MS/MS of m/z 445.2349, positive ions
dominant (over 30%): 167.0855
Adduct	[M+H]+
Formula	C25H28N6O2
Fragments	167.0855 C13H11+
Groups	tertiary amine, benzene ring, piperazine, imidazole, pyrimidine
Smiles	Cn1c(=O)c2[nH]c(CN3CCN(C(c4ccccc4)c4ccccc4)CC3)nc2n(C)c1=O
Instrument	Orbitrap ID-X
Collision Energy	NCE 20%
